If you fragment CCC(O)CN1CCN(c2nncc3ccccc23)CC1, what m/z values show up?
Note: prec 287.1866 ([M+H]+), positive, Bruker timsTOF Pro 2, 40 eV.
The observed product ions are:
- 0-5%: 131.061 [C8H7N2+] / 145.077 / 146.072 [C8H8N3+] / 170.073 [C10H8N3+] / 171.092 [C11H11N2+] / 183.081
- 5-30%: 129.046 [C8H5N2+]
- 30-100%: 172.088 [C10H10N3+] / 198.104 [C12H12N3+]
CCS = 165.9
